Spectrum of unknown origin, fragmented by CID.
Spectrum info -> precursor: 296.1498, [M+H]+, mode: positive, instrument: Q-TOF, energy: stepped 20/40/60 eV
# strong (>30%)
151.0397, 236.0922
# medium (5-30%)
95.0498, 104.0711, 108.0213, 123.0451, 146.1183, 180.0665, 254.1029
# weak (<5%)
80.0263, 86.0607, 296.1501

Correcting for [M+H]+, the parent compound comes out at 296.1498 - 1.0073 = 295.1425 Da.
Formula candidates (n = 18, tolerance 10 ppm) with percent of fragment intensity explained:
C15H21NO5 +1.9 ppm, 100%
C13H23F2NO2S +2.6 ppm, 91%
C10H22ClN5O3 +4.8 ppm, 32%
C9H22N5O4P +5.4 ppm, 41%
C8H18FN7O4 +7.1 ppm, 44%
The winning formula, C15H21NO5, shows a +1.9 ppm deviation and RDBE 6.
Diagnostic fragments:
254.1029 C12H16NO5+, loss of propene (C3H6)
236.0922 C12H14NO4+, loss of C3H8O
180.0665 C9H10NO3+, loss of C6H12O2
151.0397 C8H7O3+, loss of C7H15NO2
146.1183 C7H16NO2+, loss of C8H6O3
123.0451 C7H7O2+, loss of C8H15NO3
108.0213 C6H4O2+, loss of C9H18NO3
104.0711 C4H10NO2+, loss of C11H12O3
95.0498 C6H7O+, loss of C9H15NO4
Possible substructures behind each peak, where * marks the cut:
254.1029 *OC(=O)C(C)CNC(=O)c1cc(OC)ccc1O
236.0922 *C(=O)C(C)CNC(=O)c1cc(OC)ccc1O
180.0665 *CNC(=O)c1cc(OC)ccc1O
151.0397 *C(=O)c1cc(OC)ccc1O
Structure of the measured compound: propan-2-yl 3-[(2-hydroxy-5-methoxyphenyl)formamido]-2-methylpropanoate, C15H21NO5, COc1ccc(O)c(C(=O)NCC(C)C(=O)OC(C)C)c1.
